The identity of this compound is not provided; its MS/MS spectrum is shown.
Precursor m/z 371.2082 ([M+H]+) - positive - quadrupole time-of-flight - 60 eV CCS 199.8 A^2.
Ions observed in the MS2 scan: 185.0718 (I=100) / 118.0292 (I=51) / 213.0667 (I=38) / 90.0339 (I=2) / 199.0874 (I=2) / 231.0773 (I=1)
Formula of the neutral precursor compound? C20H26N4O3. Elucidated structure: n1c2n(c(=O)c3ccc(C(=O)N(CC)CC(=O)NC(C)(C)C)cc13)CCC2.
